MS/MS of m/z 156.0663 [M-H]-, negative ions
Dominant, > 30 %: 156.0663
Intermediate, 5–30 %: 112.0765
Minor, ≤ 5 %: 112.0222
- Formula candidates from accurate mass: C7H11NO3 (-2.0 ppm)
- Neutral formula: C7H11NO3
- Give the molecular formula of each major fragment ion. 112.0765 C6H10NO-
- Identify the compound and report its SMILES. O=C1CCCCC(C(=O)O)N1
- Putative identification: 7-oxoazepane-2-carboxylic acid
- Instrument: Orbitrap ID-X
- Collision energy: merged NCE 20/30/60
